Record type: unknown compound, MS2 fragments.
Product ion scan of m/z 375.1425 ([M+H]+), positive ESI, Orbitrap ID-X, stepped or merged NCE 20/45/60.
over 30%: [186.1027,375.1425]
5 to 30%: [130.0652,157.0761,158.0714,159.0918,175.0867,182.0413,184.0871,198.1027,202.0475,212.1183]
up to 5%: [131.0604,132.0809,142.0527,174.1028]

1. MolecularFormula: C19H17F3N4O
2. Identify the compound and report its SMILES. N#Cc1cc2c(nc1N1CC(Oc3ccnc(C(F)(F)F)c3)C1)CCCC2
